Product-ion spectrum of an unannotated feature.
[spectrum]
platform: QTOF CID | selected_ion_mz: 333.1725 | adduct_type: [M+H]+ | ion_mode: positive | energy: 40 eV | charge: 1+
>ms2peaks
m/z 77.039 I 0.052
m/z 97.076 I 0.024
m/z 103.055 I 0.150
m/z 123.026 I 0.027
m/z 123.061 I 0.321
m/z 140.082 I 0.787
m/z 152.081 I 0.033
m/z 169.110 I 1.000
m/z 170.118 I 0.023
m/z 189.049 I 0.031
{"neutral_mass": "332.1649", "precursor_ion": "C17H22FN4O2+", "fragments": "123.061 C8H8F+; 77.039 C6H5+", "diagnostic_ions": "77.039 = phenyl", "formula": "C17H21FN4O2", "rdbe": "9", "groups": "amide, benzene ring, piperidine, aryl fluoride", "smiles": "CC(CC(=O)N1CCCC(c2nc(=O)[nH][nH]2)C1)c1ccc(F)cc1", "name": "5-{1-[3-(4-fluorophenyl)butanoyl]piperidin-3-yl}-2,3-dihydro-1H-1,2,4-triazol-3-one"}
